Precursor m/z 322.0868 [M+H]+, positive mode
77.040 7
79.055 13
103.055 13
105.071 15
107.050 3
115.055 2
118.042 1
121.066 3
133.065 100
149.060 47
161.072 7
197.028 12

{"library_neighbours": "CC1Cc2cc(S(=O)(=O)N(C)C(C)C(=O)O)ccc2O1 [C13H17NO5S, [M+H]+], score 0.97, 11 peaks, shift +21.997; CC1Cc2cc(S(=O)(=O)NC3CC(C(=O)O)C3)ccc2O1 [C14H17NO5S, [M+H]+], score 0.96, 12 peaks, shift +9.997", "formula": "C14H15N3O4S", "fragments": "197.028 C9H9O3S+; 133.065 C9H9O+; 105.071 C8H9+; 103.055 C8H7+; 79.055 C6H7+", "diagnostic_ions": "77.040 = phenyl", "smiles": "CC1Cc2cc(S(=O)(=O)Nc3nnc(C4CC4)o3)ccc2O1", "name": "N-(5-cyclopropyl-1,3,4-oxadiazol-2-yl)-2-methyl-2,3-dihydro-1-benzofuran-5-sulfonamide", "instrument": "Bruker timsTOF Pro 2", "collision_energy": "40 eV"}
